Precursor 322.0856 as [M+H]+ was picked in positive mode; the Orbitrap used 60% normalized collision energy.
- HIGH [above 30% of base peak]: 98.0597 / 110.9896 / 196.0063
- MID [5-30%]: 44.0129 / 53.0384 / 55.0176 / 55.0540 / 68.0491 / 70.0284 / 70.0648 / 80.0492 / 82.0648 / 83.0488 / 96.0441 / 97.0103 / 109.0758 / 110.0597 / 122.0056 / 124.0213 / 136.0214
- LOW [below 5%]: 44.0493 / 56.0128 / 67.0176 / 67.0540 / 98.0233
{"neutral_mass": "321.0783", "fragments": "136.0214 C7H6NS+; 122.0056 C6H4NS+; 98.0597 C5H8NO+; 96.0441 C5H6NO+; 83.0488 C5H7O+; 68.0491 C4H6N+; 55.0540 C4H7+; 53.0384 C4H5+", "formula": "C14H15N3O4S", "smiles": "NC(=O)C1(O)CCN(C(=O)c2cc(-c3cccs3)on2)CC1"}
